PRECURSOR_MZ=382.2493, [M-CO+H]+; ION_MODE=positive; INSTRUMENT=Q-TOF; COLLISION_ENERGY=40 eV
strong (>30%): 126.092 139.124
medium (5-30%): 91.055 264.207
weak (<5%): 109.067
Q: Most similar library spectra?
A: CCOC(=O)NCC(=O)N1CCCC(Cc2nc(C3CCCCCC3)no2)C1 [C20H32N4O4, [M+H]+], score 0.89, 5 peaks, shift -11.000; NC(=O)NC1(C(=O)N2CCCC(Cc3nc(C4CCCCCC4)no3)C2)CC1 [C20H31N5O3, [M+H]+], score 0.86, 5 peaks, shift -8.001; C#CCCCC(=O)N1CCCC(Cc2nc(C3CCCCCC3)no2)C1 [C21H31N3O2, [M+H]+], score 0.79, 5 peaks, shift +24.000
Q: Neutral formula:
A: C24H31N3O3
Q: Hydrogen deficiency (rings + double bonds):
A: 11
Q: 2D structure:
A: O=C(C1COc2ccccc21)N1CCCC(Cc2nc(C3CCCCCC3)no2)C1
Q: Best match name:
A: 3-[(3-cycloheptyl-1,2,4-oxadiazol-5-yl)methyl]-1-(2,3-dihydro-1-benzofuran-3-carbonyl)piperidine
